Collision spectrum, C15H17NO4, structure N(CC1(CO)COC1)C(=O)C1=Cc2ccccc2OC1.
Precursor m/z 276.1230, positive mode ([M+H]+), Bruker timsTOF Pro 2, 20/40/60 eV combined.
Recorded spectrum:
          n    Peak m/z Abundance %
-----------------------------------
          1      77.039          11
          2      89.039           5
          3     103.055          10
          4     115.055          61
          5     131.050          32
          6     159.045         100
          7     276.124          90
